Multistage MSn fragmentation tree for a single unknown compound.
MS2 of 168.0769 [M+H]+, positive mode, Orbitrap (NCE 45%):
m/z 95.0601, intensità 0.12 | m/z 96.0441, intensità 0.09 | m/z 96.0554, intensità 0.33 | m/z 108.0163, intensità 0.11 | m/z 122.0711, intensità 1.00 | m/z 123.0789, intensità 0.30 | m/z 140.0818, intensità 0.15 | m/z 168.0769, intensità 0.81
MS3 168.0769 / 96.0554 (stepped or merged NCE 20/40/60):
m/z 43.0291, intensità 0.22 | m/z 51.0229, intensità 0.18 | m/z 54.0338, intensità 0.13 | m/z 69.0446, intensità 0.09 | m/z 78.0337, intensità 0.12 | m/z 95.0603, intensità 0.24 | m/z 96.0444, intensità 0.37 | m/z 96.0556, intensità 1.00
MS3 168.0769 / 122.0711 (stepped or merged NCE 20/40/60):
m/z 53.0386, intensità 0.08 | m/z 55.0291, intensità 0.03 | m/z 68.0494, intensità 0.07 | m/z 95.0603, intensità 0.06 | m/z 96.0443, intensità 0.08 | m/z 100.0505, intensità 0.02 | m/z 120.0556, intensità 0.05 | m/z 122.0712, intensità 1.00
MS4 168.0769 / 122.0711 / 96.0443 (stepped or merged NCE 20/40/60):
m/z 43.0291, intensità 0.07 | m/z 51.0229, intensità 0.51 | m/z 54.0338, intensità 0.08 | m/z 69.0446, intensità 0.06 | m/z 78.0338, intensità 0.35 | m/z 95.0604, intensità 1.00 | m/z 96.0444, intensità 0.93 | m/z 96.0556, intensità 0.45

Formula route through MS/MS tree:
C7H10N3O2+, minus C3H4O2 gives C4H6N3+
C7H10N3O2+, minus CH2O2 gives C6H8N3+
Question: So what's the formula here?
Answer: C7H9N3O2
Question: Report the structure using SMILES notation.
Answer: C1Cc2ncnn2C(C(=O)O)C1
